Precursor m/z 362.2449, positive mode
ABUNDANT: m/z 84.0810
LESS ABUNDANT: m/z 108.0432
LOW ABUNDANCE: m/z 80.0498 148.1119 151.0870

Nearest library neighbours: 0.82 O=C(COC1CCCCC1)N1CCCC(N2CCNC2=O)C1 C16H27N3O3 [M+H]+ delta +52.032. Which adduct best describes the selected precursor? [M+H]+. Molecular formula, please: C20H31N3O3. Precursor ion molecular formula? C20H32N3O3+. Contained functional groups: amide, piperidine. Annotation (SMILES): CC(=O)N1CCCCC1c1ccc(C(=O)NCCOC2CCCC2)n1C. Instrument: Bruker timsTOF Pro 2. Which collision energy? 60 eV. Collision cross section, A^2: 194.6.
